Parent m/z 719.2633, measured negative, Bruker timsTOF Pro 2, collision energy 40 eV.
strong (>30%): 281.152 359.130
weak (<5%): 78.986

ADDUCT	[2M-H]-
FORMULA	C15H24N2O6S
GROUPS	carboxylic acid; amide; sulfonamide; morpholine
NAME	2-{N-[(4-{[1,1'-bi(cyclopropane)]-2-carbonyl}morpholin-2-yl)methyl]methanesulfonamido}acetic acid
SMILES	CS(=O)(=O)N(CC(=O)O)CC1CN(C(=O)C2CC2C2CC2)CCO1
